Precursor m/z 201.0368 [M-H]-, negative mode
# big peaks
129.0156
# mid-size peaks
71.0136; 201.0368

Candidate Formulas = C9H8F2O3 (-0.4 ppm), C6H13Cl2FN2 (+0.5 ppm), C7H10F4S (+0.7 ppm), C5H7FN6S (+1.9 ppm), C4H9ClF2N4O (+3.9 ppm)
Formula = C9H8F2O3
Fragments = 129.0156 C6H3F2O-, 71.0136 C3H3O2-
Smiles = CC(Oc1ccc(F)c(F)c1)C(=O)O
Name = 2-(3,4-difluorophenoxy)propanoic acid
Instrument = Orbitrap ID-X
Collision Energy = NCE 15%
